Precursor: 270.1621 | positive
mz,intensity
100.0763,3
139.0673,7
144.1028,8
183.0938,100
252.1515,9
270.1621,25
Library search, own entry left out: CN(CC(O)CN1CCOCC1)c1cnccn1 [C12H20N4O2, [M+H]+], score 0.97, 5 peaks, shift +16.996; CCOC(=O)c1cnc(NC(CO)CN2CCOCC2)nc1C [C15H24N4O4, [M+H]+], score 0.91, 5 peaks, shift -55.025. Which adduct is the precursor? [M+H]+. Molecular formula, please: C13H20FN3O2. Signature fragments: 100.0763 = methylene-morpholinium. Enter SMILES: CN(CC(O)CN1CCOCC1)c1ccc(F)cn1. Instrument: Bruker timsTOF Pro 2. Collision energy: 20 eV. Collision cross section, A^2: 157.2.
